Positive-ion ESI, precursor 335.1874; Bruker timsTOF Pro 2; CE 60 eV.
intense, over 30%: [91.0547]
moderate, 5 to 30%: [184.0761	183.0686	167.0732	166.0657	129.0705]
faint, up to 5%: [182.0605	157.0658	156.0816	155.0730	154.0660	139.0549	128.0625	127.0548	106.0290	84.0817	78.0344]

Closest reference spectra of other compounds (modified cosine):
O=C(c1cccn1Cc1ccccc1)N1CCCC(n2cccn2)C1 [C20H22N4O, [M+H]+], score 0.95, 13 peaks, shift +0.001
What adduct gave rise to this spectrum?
[M+H]+
Which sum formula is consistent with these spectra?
C20H22N4O
Functional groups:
amide; benzene ring; pyrrolidine; pyrazole
Annotation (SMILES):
O=C(c1cccn1Cc1ccccc1)N1CCCC1Cn1cccn1
